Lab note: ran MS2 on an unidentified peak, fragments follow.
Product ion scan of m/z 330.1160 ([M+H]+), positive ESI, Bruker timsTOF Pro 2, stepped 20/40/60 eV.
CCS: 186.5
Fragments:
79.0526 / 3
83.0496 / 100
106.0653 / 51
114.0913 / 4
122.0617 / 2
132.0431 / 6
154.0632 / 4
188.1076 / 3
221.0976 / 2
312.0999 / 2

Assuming [M+H]+, what neutral mass results? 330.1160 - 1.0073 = 329.1087 Da.
Formula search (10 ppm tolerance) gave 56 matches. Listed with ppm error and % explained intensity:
C18H19NO3S +0.5 ppm, 99%
C10H15N7O6 +1.0 ppm, 99%
C9H18F2N5O4P +6.9 ppm, 100%
The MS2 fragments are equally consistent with C18H19NO3S and with C9H18F2N5O4P; C18H19NO3S is the formula (+0.5 ppm, RDBE 10).
MS2 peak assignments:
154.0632 C11H8N+, loss of C7H12O3S
132.0431 C8H6NO+, loss of C10H14O2S
106.0653 C7H8N+, loss of C11H12O3S
83.0496 C5H7O+, loss of C13H13NO2S
Explained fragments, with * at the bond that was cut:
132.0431 *Cc1ccccc1NC(*)=O
106.0653 *Cc1ccccc1N*
83.0496 *C(=O)C1CC1C
What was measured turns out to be CC1CC1C(=O)Nc1ccccc1CS(=O)(=O)c1ccccc1, i.e. C18H19NO3S.
The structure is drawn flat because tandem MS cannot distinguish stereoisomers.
